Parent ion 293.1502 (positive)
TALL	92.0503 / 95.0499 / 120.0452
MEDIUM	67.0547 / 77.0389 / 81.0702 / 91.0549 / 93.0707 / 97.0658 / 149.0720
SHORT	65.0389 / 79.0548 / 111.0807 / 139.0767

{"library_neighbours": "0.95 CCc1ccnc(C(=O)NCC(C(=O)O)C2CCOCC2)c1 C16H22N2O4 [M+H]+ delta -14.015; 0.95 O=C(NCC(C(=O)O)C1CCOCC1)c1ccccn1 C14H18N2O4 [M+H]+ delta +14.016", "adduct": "[M+H]+", "candidate_formulas": "C8H20N8O2S (-0.2 ppm), C15H20N2O4 (+2.1 ppm), C13H22F2N2OS (+2.9 ppm); 23 CHNOPSFCl formulas within 10 ppm", "formula": "C15H20N2O4", "smiles": "Cc1cccc(C(=O)NCC(C(=O)O)C2CCOCC2)n1", "instrument": "Bruker timsTOF Pro 2", "collision_energy": "40 eV", "ccs": "171.9"}
